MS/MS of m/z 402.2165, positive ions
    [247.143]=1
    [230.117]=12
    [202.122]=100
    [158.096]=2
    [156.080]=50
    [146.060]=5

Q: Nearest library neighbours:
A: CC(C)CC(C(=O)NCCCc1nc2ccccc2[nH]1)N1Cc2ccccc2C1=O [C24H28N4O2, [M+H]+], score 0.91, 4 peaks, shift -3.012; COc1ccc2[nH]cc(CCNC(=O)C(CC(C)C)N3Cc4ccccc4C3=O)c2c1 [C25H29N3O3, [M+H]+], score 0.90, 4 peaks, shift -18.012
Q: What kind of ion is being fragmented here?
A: [M+H]+
Q: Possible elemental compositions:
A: C12H32ClN9O2S (+1.0 ppm), C25H27N3O2 (-2.8 ppm), C23H26F3N3 (+3.3 ppm), C12H26F3N9O3 (-4.6 ppm); 38 CHNOPSFCl formulas within 5 ppm
Q: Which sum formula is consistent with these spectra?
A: C25H27N3O2
Q: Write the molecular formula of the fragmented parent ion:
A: C25H28N3O2+
Q: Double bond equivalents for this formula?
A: 14
Q: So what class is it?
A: Amino acids, peptides, and analogues
Q: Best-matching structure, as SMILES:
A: CC(C)CC(C(=O)N1CCc2[nH]c3ccccc3c2C1)N1Cc2ccccc2C1=O
Q: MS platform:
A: Orbitrap ID-X
Q: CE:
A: NCE 30%
